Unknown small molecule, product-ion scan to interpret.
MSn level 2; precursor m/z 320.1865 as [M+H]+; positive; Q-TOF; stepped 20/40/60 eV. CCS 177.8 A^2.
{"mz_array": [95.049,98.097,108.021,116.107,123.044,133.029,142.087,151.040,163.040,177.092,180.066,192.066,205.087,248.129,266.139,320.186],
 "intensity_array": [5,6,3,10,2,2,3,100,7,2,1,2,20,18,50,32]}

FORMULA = C18H25NO4
SMILES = C(=O)(c1ccc(OC)cc1OCC1CC1)N1CCC(C)(O)CC1
